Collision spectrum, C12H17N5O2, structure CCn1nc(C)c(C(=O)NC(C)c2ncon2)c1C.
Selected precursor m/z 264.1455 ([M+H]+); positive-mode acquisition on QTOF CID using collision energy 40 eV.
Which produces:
BIG PEAKS (above 30% of base peak): [97.0765, 123.0557, 125.1078, 151.0869]
MID-SIZE PEAKS (5-30%): [95.0608, 122.0480, 123.0922, 194.1290]
SMALL PEAKS (below 5%): [97.0400, 109.0764, 124.1002, 151.1231]
Ion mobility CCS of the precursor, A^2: 164.7
